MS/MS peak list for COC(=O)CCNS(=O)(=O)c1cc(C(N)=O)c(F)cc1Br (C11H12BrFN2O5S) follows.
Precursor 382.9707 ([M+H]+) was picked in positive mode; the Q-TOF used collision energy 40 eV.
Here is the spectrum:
109.032 / 10; 187.949 / 2 [C6H4BrFN+]; 198.920 / 5 [C7HBrFO+]; 215.946 / 100 [C7H4BrFNO+]; 230.946 / 2; 262.881 / 17 [C7HBrFO3S+]; 279.907 / 55 [C7H4BrFNO3S+]; 296.904 / 4; 308.934 / 8 [C8H7BrFN2O3S+]
